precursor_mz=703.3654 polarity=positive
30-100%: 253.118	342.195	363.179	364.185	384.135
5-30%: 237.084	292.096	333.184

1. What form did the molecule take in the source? [2M+Na]+
2. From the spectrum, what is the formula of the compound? C19H24N4O2
3. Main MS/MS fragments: 363.179 C19H24N4NaO2+
4. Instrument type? Bruker timsTOF Pro 2
5. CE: 20/40/60 eV combined
6. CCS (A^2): 247.2
